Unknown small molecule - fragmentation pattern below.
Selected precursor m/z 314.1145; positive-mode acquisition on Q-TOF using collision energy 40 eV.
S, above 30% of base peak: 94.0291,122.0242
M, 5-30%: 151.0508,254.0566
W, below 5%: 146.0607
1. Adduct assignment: [M+H]+
2. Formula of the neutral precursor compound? C16H15N3O4
3. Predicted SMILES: CC(C)Oc1cccnc1C(=O)Nc1ccc2oc(=O)[nH]c2c1
